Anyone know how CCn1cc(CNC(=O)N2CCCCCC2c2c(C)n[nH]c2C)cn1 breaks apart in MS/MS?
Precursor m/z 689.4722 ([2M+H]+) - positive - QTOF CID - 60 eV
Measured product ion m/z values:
345.2397 23; 249.1717 9; 220.1451 6; 194.1655 10;
109.0764 24; 98.0965 100; 97.0761 2
CCS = 261.4
